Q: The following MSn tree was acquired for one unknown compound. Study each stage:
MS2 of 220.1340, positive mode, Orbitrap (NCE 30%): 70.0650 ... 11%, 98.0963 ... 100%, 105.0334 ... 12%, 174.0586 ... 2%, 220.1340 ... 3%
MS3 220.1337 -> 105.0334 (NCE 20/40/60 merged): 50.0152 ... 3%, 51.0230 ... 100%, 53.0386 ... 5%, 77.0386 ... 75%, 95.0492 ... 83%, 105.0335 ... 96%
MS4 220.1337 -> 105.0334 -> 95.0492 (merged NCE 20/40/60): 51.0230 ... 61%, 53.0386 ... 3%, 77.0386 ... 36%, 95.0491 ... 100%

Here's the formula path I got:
C13H18NO2+ -(C6H13NO)-> C7H5O+
Adduct: [M+H]+
Formula: C13H17NO2
Smiles: CN1CCCC1COC(=O)c1ccccc1
Name: (S)-UFR2709
